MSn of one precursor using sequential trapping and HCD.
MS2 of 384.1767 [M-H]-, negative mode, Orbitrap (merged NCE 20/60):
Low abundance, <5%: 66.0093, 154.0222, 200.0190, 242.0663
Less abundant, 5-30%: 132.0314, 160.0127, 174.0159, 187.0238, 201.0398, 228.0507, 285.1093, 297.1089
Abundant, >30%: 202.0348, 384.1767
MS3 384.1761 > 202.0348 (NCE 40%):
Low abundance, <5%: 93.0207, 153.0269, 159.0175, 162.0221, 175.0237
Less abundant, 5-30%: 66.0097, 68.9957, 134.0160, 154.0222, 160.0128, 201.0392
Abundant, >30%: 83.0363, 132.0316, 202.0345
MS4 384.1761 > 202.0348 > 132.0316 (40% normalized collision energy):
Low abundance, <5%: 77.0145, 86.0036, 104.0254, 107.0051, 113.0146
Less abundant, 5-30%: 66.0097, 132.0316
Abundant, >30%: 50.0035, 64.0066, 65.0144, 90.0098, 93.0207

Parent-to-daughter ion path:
C16H21F3N7O- -(C10H18N2O)-> C6H3F3N5- -(CHF3)-> C5H2N5-
Which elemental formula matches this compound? C16H22F3N7O. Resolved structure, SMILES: FC(F)(F)c1cc(NC2CCN(CC(=O)NCCC)CC2)n2ncnc2n1.
